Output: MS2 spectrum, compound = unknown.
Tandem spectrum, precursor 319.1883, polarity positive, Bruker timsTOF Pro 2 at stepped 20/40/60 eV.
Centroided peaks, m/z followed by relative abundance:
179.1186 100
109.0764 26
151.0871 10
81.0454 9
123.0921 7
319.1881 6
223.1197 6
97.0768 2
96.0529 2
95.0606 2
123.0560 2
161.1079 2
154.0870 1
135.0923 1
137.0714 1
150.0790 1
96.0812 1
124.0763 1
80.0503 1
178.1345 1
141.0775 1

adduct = [M+H]+
formula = C15H22N6O2
groups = amide; pyrazole
smiles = n1cnn(C(C)C(=O)NC2CCCOC2c2cnn(CC)c2)c1
name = N-[(2R,3S)-2-(1-ethyl-1H-pyrazol-4-yl)oxan-3-yl]-2-(1H-1,2,4-triazol-1-yl)propanamide
